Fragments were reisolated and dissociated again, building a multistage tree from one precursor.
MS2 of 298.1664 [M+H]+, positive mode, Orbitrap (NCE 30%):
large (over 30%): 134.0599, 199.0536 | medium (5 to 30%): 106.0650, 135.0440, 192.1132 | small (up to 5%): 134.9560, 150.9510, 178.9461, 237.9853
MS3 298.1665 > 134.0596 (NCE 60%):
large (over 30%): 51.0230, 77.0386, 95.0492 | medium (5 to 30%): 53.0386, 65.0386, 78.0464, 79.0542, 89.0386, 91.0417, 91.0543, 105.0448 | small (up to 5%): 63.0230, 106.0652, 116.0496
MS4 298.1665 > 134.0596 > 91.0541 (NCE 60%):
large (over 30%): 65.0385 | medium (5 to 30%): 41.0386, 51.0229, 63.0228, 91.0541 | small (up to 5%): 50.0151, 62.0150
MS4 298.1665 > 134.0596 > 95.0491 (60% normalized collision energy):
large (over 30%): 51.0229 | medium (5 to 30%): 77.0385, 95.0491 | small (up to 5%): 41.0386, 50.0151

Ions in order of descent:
C16H20N5O+ -(C8H12N4)-> C8H8NO+ -(CHNO)-> C7H7+
C16H20N5O+ -(C8H12N4)-> C8H8NO+ -(C2HN)-> C6H7O+
Molecular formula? C16H19N5O
Which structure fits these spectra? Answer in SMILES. CNc1ccccc1C(=O)N1CCN(c2cnccn2)CC1
